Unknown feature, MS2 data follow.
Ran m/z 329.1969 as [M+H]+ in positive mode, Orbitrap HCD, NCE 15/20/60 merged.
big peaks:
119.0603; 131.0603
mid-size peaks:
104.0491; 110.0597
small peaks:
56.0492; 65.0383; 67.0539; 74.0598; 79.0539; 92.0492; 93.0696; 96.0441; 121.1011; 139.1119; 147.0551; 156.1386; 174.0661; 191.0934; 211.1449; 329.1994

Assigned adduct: [M+H]+. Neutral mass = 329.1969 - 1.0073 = 328.1896 Da.
Filtering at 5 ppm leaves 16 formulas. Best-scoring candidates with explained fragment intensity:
C18H24N4O2 -0.9 ppm, 100%
C11H24N10S -3.0 ppm, 91%
C11H21FN10O +3.8 ppm, 99%
C15H25FN4O3 -4.4 ppm, 61%
m/z 211.1449 unexplained by C11H21FN10O; explained by C18H24N4O2 as C11H19N2O2+.
Fragment-based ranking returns C18H24N4O2; error = -0.9 ppm, RDBE = 9.
Product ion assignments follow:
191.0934 C9H11N4O+, loss of C9H14O
131.0603 C8H7N2+, loss of C10H18N2O2
119.0603 C7H7N2+, loss of C11H18N2O2
110.0597 C6H8NO+, loss of C12H17N3O
The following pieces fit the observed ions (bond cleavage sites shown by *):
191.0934 *NC(=O)NCc1cnn2ccccc12
131.0603 *Cc1cnn2ccccc12
119.0603 *c1cnn2ccccc12
ID: O=C(NCc1cnn2ccccc12)NC1CCOC2(CCCC2)C1  FORMULA: C18H24N4O2
